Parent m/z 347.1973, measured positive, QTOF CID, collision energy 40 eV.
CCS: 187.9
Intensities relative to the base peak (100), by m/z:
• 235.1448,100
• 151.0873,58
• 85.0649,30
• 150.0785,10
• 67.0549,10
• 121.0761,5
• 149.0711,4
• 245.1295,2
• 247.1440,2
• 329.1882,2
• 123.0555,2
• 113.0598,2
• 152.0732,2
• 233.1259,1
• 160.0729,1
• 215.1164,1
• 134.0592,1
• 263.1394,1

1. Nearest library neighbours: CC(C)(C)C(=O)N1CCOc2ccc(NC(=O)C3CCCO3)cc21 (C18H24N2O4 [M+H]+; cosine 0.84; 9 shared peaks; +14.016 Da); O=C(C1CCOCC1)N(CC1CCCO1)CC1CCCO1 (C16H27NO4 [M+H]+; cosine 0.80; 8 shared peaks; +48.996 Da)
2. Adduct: [M+H]+
3. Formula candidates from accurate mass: C14H29F3N2O2S (-0.5 ppm), C11H28ClFN6O3 (+1.4 ppm), C19H26N2O4 (+2.2 ppm), C16H30ClF3O2 (+4.0 ppm), C13H27N6O3P (+5.2 ppm); 39 CHNOPSFCl formulas within 10 ppm
4. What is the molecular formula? C19H26N2O4
5. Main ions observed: 235.1448 C13H19N2O2+; 151.0873 C8H11N2O+; 150.0785 C8H10N2O+; 149.0711 C8H9N2O+; 121.0761 C7H9N2+; 85.0649 C5H9O+; 67.0549 C5H7+
6. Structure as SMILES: CC(C)(C)C(=O)N1CCOc2ccc(NC(=O)C3CCOCC3)cc21
